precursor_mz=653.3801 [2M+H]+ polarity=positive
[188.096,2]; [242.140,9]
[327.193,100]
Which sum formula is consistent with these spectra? C17H22N6O
Parent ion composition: C34H45N12O2+
Major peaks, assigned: 327.193 C17H23N6O+, 242.140 C13H16N5+
How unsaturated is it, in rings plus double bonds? 10
Assigned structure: Cc1ccn(-c2ccc(N3CCCC(N4CCCC4=O)C3)nn2)n1
MS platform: Bruker timsTOF Pro 2
Collision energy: stepped 20/40/60 eV
Collision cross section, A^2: 242.2
